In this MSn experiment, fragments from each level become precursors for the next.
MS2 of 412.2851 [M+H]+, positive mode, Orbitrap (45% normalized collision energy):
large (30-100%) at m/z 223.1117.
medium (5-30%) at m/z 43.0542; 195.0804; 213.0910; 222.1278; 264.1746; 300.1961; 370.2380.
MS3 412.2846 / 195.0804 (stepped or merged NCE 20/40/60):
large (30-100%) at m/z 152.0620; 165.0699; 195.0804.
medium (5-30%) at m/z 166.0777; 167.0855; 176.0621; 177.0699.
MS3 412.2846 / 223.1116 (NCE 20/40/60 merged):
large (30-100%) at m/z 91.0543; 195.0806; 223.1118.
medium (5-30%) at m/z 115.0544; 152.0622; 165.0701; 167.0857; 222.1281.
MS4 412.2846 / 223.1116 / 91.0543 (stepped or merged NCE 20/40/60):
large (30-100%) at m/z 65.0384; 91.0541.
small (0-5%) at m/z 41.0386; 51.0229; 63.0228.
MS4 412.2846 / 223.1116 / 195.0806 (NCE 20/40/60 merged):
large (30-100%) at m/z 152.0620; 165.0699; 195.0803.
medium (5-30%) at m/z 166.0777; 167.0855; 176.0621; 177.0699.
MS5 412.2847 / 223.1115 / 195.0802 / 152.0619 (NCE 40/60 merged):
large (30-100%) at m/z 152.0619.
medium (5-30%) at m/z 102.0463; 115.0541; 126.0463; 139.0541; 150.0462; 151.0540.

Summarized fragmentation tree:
C26H38NO3+, minus C12H27NO2 gives C14H11O+
C26H38NO3+, minus C10H23NO2 gives C16H15O+, minus C9H8O gives C7H7+
C26H38NO3+, minus C10H23NO2 gives C16H15O+, minus C2H4 gives C14H11O+, minus C2H3O gives C12H8+
{"formula": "C26H37NO3", "class": "Benzenoids > Benzene and substituted derivatives > Diphenylmethanes", "name": "Fesoterodine", "smiles": "CC(C)C(=O)Oc1ccc(CO)cc1C(CCN(C(C)C)C(C)C)c1ccccc1"}
